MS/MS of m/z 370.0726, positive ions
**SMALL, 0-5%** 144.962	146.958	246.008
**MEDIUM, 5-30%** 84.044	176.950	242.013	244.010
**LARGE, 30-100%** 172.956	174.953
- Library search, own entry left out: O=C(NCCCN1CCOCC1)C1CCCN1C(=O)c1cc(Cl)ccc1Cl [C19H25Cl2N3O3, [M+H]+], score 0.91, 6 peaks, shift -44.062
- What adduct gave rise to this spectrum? [M+H]+
- Which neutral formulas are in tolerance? C16H17Cl2N3O3 (+1.7 ppm), C11H17ClFN5O4S (-5.6 ppm), C11H19ClF3NO5S (+7.8 ppm); 142 CHNOPSFCl formulas within 10 ppm
- Best-fit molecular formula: C16H17Cl2N3O3
- Candidate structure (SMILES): O=C1CC(NC(=O)C2CCCN2C(=O)c2cc(Cl)cc(Cl)c2)CN1
- What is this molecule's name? 1-(3,5-dichlorobenzoyl)-N-(5-oxopyrrolidin-3-yl)pyrrolidine-2-carboxamide
- Instrument: Bruker timsTOF Pro 2
- Energy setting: 40 eV
- CCS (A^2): 190.1
